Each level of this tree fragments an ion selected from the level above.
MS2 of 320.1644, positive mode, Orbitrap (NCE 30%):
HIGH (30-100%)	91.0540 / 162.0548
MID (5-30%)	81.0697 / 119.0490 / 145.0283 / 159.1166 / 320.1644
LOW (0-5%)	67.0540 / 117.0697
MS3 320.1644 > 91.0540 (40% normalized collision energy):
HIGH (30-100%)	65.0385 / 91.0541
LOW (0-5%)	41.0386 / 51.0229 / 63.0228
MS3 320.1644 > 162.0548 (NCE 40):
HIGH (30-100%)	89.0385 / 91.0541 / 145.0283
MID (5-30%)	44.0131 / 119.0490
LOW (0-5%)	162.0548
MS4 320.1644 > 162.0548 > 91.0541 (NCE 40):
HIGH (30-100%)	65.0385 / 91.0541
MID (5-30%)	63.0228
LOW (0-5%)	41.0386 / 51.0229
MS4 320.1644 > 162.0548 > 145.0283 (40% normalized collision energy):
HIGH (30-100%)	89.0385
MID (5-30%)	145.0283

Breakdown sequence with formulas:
C21H22NO2+ -(C14H15NO2)-> C7H7+
C21H22NO2+ -(C12H14)-> C9H8NO2+ -(C2HNO2)-> C7H7+
C21H22NO2+ -(C12H14)-> C9H8NO2+ -(H3N)-> C9H5O2+
1. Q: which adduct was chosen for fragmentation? [M+H]+
2. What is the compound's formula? C21H21NO2
3. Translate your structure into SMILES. O=C(NCC1(c2ccccc2)CCCC1)c1cc2ccccc2o1
